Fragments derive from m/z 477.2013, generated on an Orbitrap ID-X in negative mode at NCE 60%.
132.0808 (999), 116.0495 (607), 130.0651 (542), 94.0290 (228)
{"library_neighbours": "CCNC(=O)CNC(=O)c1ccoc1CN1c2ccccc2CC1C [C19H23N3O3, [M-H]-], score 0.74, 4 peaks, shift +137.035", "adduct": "[M-H]-", "neutral_mass": "478.2104", "candidate_formulas": "C22H33ClF6O2 (+2.6 ppm), C25H32F2N2O3S (-3.3 ppm), C27H30N2O6 (-3.8 ppm), C33H31ClO (+4.7 ppm); 124 CHNOPSFCl formulas within 5 ppm", "formula": "C27H30N2O6", "fragments": "132.0808 C9H10N-; 130.0651 C9H8N-; 116.0495 C8H6N-; 94.0290 C5H4NO-", "smiles": "COc1ccc(CCNC(=O)COc2coc(CN3c4ccccc4CC3C)cc2=O)cc1OC"}
